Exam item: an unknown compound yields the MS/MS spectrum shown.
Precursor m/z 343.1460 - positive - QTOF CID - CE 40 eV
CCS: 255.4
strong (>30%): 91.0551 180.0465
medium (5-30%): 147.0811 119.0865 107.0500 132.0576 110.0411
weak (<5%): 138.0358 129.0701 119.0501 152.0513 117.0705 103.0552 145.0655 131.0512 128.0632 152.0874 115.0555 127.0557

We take [M+H]+, so the intact neutral weighs 343.1460 - 1.0073 = 342.1387 Da.
Considering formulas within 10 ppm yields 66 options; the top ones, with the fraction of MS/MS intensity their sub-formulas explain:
C16H20F2N2O4 -1.1 ppm, 100%
C19H19FN2O3 +2.2 ppm, 100%
C9H17F3N8O3 +3.4 ppm, 100%
C19H19FN2O3 and C16H20F2N2O4 tie on the fragments. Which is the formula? C19H19FN2O3 (+2.2 ppm, RDBE 11).
Subformula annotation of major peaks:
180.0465 C9H7FNO2+, loss of C10H13NO
152.0513 C8H7FNO+, loss of C11H13NO2
138.0358 C7H5FNO+, loss of C12H15NO2
129.0701 C10H9+, loss of C9H11FN2O3
110.0411 C6H5FN+, loss of C13H15NO3
With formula C19H19FN2O3, the structure that explains the spectrum is C=CCOc1ccccc1CNC(=O)c1ccc(F)c(NC(C)=O)c1.
